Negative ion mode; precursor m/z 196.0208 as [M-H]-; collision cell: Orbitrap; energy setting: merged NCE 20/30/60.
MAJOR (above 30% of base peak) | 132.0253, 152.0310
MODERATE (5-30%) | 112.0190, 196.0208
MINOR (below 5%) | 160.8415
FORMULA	C9H5F2NO2
FRAGMENTS	152.0310 C8H4F2N-; 132.0253 C8H3FN-; 112.0190 C8H2N-
RDBE	7
GROUPS	carboxylic acid; benzene ring; indole; aryl fluoride
SMILES	O=C(O)c1cc2c(F)cc(F)cc2[nH]1
